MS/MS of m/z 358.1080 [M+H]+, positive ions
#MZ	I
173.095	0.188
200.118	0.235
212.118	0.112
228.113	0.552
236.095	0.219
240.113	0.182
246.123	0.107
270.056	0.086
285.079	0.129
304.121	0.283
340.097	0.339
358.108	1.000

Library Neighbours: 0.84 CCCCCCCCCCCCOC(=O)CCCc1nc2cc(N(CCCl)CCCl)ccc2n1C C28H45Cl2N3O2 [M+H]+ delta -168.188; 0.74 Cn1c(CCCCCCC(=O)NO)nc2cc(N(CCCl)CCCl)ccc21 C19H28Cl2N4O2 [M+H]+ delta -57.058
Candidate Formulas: C16H21Cl2N3O2 (-1.0 ppm), C19H16FNO5 (-1.5 ppm), C16H16N5O3P (+4.6 ppm); 48 CHNOPSFCl formulas within 5 ppm
Formula: C16H21Cl2N3O2
Fragments: 340.097 C16H20Cl2N3O+, 304.121 C16H19ClN3O+, 228.113 C13H14N3O+
Name: Bendamustine
Smiles: C(CCl)N(CCCl)c1ccc2c(c1)nc(CCCC(=O)O)n2C
Instrument: Orbitrap ID-X
Collision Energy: NCE 20/45/60 merged
